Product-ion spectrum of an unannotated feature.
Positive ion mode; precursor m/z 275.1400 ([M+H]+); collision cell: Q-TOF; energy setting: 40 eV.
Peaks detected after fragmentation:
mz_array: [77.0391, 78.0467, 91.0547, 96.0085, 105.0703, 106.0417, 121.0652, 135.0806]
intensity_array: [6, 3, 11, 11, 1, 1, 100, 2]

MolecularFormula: C15H18N2O3. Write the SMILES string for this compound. COc1ccc(CC(C)CNC(=O)c2ccon2)cc1.
